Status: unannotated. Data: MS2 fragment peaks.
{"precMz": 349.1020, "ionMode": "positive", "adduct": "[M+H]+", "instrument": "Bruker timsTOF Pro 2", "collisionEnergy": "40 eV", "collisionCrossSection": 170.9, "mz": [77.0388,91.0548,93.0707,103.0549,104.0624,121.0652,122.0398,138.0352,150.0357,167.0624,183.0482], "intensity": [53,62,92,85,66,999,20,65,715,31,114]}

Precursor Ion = C17H18FN2O3S+
Fragments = 150.0357 C8H5FNO+; 138.0352 C7H5FNO+; 104.0624 C8H8+; 91.0548 C7H7+; 77.0388 C6H5+
Diagnostic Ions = 91.0548 = benzyl/tropylium; 77.0388 = phenyl
Formula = C17H17FN2O3S
Rdbe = 10
Groups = secondary amine; benzene ring; aryl fluoride
Smiles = CC(NCc1nc2ccc(F)cc2o1)c1ccc(S(C)(=O)=O)cc1
Name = [(6-fluoro-1,3-benzoxazol-2-yl)methyl][1-(4-methanesulfonylphenyl)ethyl]amine
